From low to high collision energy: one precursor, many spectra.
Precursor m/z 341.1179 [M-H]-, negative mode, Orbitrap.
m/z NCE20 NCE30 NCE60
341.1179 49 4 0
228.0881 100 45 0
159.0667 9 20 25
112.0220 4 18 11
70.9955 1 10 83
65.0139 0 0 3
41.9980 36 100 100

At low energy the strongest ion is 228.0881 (C11H10N5O-), but at high energy 41.9980 (CNO-) outgrows it.
FORMULA: C16H18N6OS
SMILES: Cc1nc(C)c(C(=O)NCCNc2cc(-n3cccc3)ncn2)s1
